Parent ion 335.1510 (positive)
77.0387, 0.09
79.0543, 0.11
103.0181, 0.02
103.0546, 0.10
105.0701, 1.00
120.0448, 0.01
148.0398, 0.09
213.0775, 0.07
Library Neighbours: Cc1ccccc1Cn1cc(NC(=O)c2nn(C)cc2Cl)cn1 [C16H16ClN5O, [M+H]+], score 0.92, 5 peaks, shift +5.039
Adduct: [M+H]+
Formula: C19H18N4O2
Precursor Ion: C19H19N4O2+
Diagnostic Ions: 77.0387 = phenyl
Smiles: NC(=O)c1ccc(C(=O)Nc2ccnn2CCc2ccccc2)cc1
Instrument: Bruker timsTOF Pro 2
Collision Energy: 40 eV
Ccs: 183.9
